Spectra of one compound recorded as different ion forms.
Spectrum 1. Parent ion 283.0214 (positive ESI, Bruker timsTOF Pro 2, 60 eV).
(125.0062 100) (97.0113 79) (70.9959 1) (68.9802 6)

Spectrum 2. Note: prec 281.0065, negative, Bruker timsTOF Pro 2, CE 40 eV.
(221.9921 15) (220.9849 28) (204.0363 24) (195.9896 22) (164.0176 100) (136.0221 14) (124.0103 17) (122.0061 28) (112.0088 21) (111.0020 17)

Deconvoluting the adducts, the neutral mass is 282.0141 from 283.0214 as [M+H]+, 282.0138 from 281.0065 as [M-H]-.
Assigned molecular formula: C11H10N2O3S2
Annotated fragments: from the [M+H]+ precursor, 125.0062 C6H5OS+, 97.0113 C5H5S+, 68.9802 C3HS+
Structure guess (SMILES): Cc1cscc1C(=O)NCc1nc(C(=O)O)cs1
